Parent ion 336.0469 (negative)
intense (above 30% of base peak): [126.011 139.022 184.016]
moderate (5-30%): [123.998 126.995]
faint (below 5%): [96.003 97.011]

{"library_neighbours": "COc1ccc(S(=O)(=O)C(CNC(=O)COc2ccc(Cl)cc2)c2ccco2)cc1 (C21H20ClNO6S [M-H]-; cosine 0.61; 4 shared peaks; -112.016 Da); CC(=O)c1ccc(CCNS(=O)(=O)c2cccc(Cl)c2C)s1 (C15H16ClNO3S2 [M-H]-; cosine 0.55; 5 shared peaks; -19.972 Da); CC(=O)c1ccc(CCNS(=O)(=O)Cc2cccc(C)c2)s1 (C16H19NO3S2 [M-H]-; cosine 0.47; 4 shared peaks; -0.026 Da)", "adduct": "[M-H]-", "formula": "C16H16ClNO3S", "fragments": "126.995 C6H4ClO-", "smiles": "CC(=O)c1ccc(CCNC(=O)COc2ccc(Cl)cc2)s1", "instrument": "Orbitrap ID-X", "collision_energy": "stepped or merged NCE 15/20/60"}
